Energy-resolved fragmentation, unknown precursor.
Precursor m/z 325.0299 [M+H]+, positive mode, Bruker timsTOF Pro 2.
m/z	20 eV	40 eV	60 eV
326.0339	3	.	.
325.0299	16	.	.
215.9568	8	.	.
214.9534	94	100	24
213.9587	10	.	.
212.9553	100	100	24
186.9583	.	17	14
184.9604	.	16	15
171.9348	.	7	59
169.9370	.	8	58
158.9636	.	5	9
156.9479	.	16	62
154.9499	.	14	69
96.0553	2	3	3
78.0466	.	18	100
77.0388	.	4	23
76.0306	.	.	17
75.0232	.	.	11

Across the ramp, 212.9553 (C8H6BrO2+) is the base peak at the low end and 78.0466 (C6H6+) at the high end.
- What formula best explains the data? C12H13BrN4O2
- Suggested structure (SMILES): COc1ccc(C(=O)NCc2ncnn2C)cc1Br
